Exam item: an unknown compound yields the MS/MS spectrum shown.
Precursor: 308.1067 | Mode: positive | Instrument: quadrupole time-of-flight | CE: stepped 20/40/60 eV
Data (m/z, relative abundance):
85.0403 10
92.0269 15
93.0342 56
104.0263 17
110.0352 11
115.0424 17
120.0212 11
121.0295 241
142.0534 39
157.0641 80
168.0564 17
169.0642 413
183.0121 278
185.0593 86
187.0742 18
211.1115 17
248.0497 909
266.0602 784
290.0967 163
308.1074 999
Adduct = [M+H]+
Formula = C14H17N3O3S
Name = 4-methanesulfonyl-N-[1-(propan-2-yl)-1H-pyrazol-3-yl]benzamide
Smiles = CC(C)n1ccc(NC(=O)c2ccc(S(C)(=O)=O)cc2)n1
